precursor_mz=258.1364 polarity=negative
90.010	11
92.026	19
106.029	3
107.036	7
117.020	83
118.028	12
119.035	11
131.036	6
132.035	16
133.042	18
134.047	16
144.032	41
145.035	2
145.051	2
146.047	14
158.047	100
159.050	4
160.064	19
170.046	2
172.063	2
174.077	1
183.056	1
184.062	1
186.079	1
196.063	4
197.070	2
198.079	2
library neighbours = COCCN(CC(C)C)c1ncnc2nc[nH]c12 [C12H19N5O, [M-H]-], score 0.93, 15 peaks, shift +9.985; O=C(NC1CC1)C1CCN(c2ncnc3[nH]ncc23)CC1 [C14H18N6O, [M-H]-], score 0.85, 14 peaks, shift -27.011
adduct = [M-H]-
neutral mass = 259.1433
candidate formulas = C13H17N5O (+1.4 ppm), C13H25NS2 (+3.2 ppm), C12H21NO5 (+6.6 ppm), C7H19F2N5O3 (-7.4 ppm); 8 CHNOPSFCl formulas within 10 ppm
formula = C13H17N5O
diagnostic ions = 134.047 = deprotonated adenine
smiles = c1nc(N2CCOCC3(CCC3)C2)c2[nH]cnc2n1
instrument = Bruker timsTOF Pro 2
collision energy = 60 eV
ccs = 160.0
